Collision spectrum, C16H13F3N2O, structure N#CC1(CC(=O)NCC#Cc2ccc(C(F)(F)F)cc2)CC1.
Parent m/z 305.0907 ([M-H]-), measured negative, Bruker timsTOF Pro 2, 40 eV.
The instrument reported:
strong (>30%): 169.027
medium (5-30%): 257.091 184.039 149.021 248.057 258.073 249.065
weak (<5%): 237.065 217.058 218.062 145.027 178.047
CCS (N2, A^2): 169.9
